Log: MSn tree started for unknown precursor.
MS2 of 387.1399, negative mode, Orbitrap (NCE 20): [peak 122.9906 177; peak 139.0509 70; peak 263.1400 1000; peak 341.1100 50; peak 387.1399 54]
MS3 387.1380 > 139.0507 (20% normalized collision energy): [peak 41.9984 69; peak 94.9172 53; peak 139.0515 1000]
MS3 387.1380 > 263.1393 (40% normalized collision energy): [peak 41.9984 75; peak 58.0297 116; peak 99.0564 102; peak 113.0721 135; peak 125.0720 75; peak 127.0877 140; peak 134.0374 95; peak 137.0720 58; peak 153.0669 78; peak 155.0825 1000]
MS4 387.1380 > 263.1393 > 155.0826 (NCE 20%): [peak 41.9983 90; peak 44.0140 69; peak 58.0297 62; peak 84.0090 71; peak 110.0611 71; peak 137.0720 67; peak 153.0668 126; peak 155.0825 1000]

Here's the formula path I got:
C20H23N2O4S- -(C14H16O2S)-> C6H7N2O2-
C20H23N2O4S- -(C6H4OS)-> C14H19N2O3- -(C7H8O)-> C7H11N2O2-
ADDUCT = [M-H]-
FORMULA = C20H24N2O4S
SMILES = COc1ccc(C(O)CNC(=O)C2CCCN2C(=O)Cc2cccs2)cc1
